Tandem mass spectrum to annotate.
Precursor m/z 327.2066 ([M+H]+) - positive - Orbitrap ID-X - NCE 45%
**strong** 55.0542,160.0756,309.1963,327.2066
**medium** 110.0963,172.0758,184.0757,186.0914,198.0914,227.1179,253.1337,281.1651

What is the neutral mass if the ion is [M+H]+? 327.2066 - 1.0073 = 326.1993 Da.
Mass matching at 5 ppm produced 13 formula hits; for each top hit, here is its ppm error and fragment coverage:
C20H26N2O2 -0.3 ppm, 100%
C11H28FN6O2P -0.7 ppm, 87%
C10H24F2N8O2 +0.9 ppm, 87%
C12H28ClFN6O -1.2 ppm, 57%
C15H27ClN6 +2.3 ppm, 63%
Consensus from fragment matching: C20H26N2O2 (-0.3 ppm error, RDBE 9).
Candidate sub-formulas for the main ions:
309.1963 C20H25N2O+, loss of water (H2O)
253.1337 C16H17N2O+, loss of C4H10O
227.1179 C14H15N2O+, loss of C6H12O
198.0914 C13H12NO+, loss of C7H15NO
186.0914 C12H12NO+, loss of C8H15NO
184.0757 C12H10NO+, loss of C8H17NO
172.0758 C11H10NO+, loss of C9H17NO
160.0756 C10H10NO+, loss of C10H17NO
55.0542 C4H7+, loss of C16H20N2O2
Cleavage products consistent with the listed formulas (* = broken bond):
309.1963 *C(c1ccnc2ccc(OC)cc12)C1CC2CCN1CC2CC
172.0758 *C(*)c1ccnc2ccc(OC)cc12
160.0756 *c1ccnc2ccc(OC)cc12
55.0542 *CC(*)CC
Dominant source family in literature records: Rubiaceae
What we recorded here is Hydroquinine, with formula C20H26N2O2 and SMILES n1ccc(C(O)C2CC3CCN2CC3CC)c2cc(OC)ccc12.
